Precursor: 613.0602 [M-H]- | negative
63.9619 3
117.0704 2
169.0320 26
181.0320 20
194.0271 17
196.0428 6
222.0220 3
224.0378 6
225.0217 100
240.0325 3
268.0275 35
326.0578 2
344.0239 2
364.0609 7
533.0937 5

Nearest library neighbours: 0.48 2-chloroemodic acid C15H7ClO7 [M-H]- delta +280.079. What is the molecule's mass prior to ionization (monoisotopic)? 614.0681. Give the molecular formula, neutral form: C29H24Cl2N2O7S. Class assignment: Organic acids and derivatives > Carboxylic acids and derivatives > Amino acids, peptides, and analogues. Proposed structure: C(=O)(NC(Cc1cccc(S(C)(=O)=O)c1)C(=O)O)c1c(Cl)cc2c(c1Cl)CCN(C(=O)c1ccc3ccoc3c1)C2. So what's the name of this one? Lifitegrast. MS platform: Orbitrap ID-X. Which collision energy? 30% (normalized).
